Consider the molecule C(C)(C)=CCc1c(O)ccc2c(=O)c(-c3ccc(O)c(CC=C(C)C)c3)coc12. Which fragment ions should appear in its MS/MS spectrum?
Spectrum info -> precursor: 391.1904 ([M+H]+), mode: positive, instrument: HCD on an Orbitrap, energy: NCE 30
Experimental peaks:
<pre>
- 335.1282=100% (C21H19O4+)
- 279.0657=36% (C17H11O4+)
- 391.1909=33% (C25H27O4+)
- 323.1282=32% (C20H19O4+)
- 267.0655=31% (C16H11O4+)
- 69.0697=7% (C5H9+)
- 149.0235=4%
</pre>
